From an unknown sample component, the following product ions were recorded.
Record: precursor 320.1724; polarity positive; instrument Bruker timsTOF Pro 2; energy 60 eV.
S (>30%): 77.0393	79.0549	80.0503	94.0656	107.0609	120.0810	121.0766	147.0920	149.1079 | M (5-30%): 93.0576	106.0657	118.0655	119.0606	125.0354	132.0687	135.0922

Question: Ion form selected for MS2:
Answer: [M+H]+
Question: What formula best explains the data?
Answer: C15H21N5O3
Question: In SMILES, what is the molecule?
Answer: COCCn1ncc2c1C(NC(=O)c1cn(C)c(=O)[nH]1)CCC2
